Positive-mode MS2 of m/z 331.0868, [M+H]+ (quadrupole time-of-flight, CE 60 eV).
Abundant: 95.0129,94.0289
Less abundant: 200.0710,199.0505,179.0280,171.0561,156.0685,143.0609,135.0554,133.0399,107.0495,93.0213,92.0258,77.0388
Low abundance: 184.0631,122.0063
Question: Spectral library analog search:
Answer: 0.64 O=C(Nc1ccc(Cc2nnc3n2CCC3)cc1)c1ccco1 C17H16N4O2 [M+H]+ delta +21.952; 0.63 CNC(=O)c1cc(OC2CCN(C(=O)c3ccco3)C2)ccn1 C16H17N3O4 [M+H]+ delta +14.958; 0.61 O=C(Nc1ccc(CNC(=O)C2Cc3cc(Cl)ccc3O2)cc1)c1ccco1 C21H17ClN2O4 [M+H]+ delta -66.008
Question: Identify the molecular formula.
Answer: C15H14N4O3S
Question: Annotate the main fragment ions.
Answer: 107.0495 C7H7O+; 77.0388 C6H5+
Question: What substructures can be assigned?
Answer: amide, methoxy, thioether, benzene ring, furan
Question: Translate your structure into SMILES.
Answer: COc1ccc(-n2c(SCC(N)=O)nnc2-c2ccco2)cc1
